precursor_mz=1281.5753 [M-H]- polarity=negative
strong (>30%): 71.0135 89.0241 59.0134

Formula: C59H94O30
Fragments: 89.0241 C3H5O3-, 71.0135 C3H3O2-, 59.0134 C2H3O2-
Rdbe: 13
Class: Terpene glycosides
Smiles: C1(OC(=O)C23CCC(C)(C)CC2C2=CCC4C5(C)CCC(OC6OCC(O)C(O)C6O)C(C)(C(=O)O)C5CCC4(C)C2(C)CC3O)OC(COC2OC(COC3OC(CO)C(O)C(O)C3O)C(O)C(O)C2O)C(O)C(OC2OC(CO)C(O)C(O)C2O)C1O
Reported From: Saponaria officinalis
Instrument: Orbitrap ID-X
Collision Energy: NCE 60
